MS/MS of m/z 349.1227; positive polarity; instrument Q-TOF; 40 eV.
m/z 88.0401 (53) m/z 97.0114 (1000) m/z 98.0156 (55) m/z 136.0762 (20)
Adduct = [M+H]+
Candidate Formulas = C17H20N2O4S (+3.0 ppm), C9H16F4N6O4 (-4.3 ppm), C12H25ClO9 (-9.4 ppm); 95 CHNOPSFCl formulas within 10 ppm
Formula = C17H20N2O4S
Fragments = 97.0114 C5H5S+; 88.0401 C3H6NO2+
Groups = amide; methoxy; carbamate; benzene ring; thiophene
Smiles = COC(=O)NCCC(=O)N(Cc1cccs1)c1ccc(OC)cc1
